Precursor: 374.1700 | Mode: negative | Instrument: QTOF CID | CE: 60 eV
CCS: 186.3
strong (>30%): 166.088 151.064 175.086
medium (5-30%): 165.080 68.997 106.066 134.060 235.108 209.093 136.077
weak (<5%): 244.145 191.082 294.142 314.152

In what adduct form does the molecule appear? [M-H]-
What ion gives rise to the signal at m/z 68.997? CF3-
What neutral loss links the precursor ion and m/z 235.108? C5H8F3N
Formula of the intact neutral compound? C17H24F3N3O3
DBE: 6
Detected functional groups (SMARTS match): ester; amide; methoxy; tertiary amine; trifluoromethyl
Report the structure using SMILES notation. COC(=O)c1c(CC)[nH]c(C(=O)N2CCCN(CC(F)(F)F)CC2)c1C
